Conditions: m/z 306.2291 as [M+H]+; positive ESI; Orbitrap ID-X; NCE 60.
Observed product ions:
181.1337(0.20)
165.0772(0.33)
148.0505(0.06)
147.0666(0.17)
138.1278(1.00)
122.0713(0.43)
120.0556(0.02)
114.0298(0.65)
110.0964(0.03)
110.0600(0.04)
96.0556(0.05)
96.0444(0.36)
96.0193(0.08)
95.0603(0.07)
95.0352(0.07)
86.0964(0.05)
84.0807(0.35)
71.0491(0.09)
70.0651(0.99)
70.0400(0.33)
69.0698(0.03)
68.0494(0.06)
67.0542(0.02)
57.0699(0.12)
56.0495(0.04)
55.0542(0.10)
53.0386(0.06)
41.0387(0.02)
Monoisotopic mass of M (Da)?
305.2216
Assign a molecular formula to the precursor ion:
C16H28N5O+
Major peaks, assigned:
138.1278 C9H16N+; 122.0713 C6H8N3+; 96.0444 C5H6NO+; 84.0807 C5H10N+; 70.0651 C4H8N+
How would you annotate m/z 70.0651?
C4H8N+
Determine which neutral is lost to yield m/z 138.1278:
C7H12N4O
Motif-indicating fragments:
84.0807 = tetrahydropyridinium (piperidine type); 57.0699 = butyl cation
Give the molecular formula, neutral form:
C16H27N5O
Rings/DBs:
6
Which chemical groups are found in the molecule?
amide, tertiary amine, piperidine
Annotation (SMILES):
CC(C)(C)n1cnc(C(=O)NC2CC(N3CCCCC3)C2)n1
